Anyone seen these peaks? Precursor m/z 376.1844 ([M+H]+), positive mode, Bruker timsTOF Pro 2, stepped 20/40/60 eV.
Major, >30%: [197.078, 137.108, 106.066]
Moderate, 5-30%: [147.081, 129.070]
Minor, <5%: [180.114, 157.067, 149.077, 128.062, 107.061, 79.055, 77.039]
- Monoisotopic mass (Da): 375.1758
- Give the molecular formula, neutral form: C20H23F2N3O2
- Which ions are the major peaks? 197.078 C11H11F2O+, 137.108 C8H13N2+, 106.066 C7H8N+
- Give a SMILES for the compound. Cc1ccc(CN(C)C(=O)NC2CCCc3cc(OC(F)F)ccc32)nc1
